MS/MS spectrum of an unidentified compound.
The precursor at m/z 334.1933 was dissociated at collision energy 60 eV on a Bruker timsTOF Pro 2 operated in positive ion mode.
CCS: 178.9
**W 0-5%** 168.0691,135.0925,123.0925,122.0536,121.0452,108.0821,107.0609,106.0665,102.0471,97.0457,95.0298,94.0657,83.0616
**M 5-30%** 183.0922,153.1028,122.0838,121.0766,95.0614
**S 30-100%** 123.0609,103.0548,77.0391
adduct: [M+H]+
formula: C18H24FN3O2
smiles: COCc1cc(CNCC2CCOC2c2ccnn2C)ccc1F
